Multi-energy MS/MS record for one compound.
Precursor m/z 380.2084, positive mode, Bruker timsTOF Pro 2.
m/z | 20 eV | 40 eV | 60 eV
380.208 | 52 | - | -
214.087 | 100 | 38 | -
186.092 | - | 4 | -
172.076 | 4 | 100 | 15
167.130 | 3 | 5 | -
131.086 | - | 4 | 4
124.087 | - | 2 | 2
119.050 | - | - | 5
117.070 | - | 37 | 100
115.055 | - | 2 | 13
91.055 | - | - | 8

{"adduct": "[M+H]+", "formula": "C21H25N5O2", "smiles": "Cc1ccc(-c2cnc(CCC(=O)N3CCN(c4cnn(C)c4)CC3)o2)cc1", "name": "1-[4-(1-methyl-1H-pyrazol-4-yl)piperazin-1-yl]-3-[5-(4-methylphenyl)-1,3-oxazol-2-yl]propan-1-one"}
